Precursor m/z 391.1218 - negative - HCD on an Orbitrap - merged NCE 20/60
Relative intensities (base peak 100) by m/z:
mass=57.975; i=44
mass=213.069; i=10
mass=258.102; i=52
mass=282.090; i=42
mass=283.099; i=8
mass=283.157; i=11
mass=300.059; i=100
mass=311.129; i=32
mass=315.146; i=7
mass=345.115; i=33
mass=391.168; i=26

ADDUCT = [M+HCOO]-
FORMULA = C20H18N4S
SMILES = c1cc(-c2nccc3c2[nH]c2ccccc23)ccc1NC(=S)NCC
NAME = N-[4-(9H-beta-carbolin-1-yl)phenyl]-N'-ethylthiourea
